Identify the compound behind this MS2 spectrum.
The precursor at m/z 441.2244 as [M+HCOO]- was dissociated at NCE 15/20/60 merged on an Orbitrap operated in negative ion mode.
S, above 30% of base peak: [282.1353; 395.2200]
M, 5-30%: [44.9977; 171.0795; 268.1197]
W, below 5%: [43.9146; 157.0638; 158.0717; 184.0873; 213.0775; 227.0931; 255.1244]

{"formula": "C21H28N6O2", "smiles": "CNc1ncnc2cc(C(=O)N3CCN(CC(=O)N4CCCCC4)CC3)ccc12"}
